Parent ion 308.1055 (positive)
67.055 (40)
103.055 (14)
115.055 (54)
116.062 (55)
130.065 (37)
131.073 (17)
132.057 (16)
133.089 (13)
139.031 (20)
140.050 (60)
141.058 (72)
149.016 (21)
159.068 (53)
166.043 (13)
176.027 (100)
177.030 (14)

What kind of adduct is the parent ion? [M+H]+
Give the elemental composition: C16H18ClNO3
Write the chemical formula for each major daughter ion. 176.027 C10H7ClN+; 159.068 C10H9NO+; 141.058 C10H7N+; 140.050 C10H6N+; 130.065 C9H8N+; 116.062 C9H8+; 115.055 C9H7+; 67.055 C5H7+
Elucidated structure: O=C(O)C1(C(=O)N2CCc3ccc(Cl)cc3C2)CCCC1
Which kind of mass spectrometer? Bruker timsTOF Pro 2
Collision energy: 60 eV
CCS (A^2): 170.0
